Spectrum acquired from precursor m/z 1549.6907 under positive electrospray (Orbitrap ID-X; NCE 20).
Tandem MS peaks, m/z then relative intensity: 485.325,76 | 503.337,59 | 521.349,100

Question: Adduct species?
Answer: [M+H]+
Question: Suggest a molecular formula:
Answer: C69H112O38
Question: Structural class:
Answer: Lipids and lipid-like molecules > Prenol lipids
Question: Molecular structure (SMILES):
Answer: CC1OC(OC2C(OC(=O)C34CCC(C)(C)CC3C3=CCC5C6(C)CC(O)C(OC7OC(COC8OC(COC9OC(CO)C(O)C(O)C9O)C(O)C(O)C8O)C(O)C(O)C7O)C(CO)(CO)C6CCC5(C)C3(C)CC4O)OCC(O)C2O)C(O)C(O)C1OC1OCC(O)C(OC2OCC(O)(CO)C2O)C1O
Question: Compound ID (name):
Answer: Platycoside E
Question: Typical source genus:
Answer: Platycodon
